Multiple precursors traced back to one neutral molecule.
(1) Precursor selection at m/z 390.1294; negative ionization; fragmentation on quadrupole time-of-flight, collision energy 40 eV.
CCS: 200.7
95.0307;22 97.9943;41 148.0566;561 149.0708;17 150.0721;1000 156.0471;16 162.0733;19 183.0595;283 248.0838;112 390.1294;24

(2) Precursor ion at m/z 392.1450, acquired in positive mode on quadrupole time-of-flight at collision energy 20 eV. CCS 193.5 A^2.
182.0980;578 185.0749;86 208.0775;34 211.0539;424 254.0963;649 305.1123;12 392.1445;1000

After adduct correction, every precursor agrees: 391.1367 from 390.1294 as [M-H]-, 391.1377 from 392.1450 as [M+H]+.
Deduce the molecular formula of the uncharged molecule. C19H22FN3O3S
Top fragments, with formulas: from the [M+H]+ precursor, 208.0775 C11H11FNO2+, 182.0980 C10H13FNO+
Please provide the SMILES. Fc1ccc(C2COCCN2C(=O)Nc2ncc(C3CCOCC3)s2)cc1
Any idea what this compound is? 3-(4-fluorophenyl)-N-[5-(oxan-4-yl)-1,3-thiazol-2-yl]morpholine-4-carboxamide
